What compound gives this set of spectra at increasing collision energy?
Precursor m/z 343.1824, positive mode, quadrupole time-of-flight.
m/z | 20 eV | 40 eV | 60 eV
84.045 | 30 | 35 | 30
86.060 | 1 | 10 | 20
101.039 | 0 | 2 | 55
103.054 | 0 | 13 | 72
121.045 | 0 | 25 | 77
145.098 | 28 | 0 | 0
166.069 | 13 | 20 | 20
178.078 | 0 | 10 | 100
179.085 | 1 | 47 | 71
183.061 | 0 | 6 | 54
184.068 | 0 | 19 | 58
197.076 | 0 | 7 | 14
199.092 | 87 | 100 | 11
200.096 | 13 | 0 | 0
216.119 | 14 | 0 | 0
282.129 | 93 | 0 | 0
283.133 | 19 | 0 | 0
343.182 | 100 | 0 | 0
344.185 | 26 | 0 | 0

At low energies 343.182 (C20H24FN2O2+) dominates the spectrum; 178.078 (C14H10+) does so at high energies.
Question: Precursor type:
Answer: [M+H]+
Question: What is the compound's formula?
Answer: C20H23FN2O2
Question: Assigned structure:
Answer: O=C(CC1CNCCO1)NC(Cc1ccccc1)c1ccccc1F
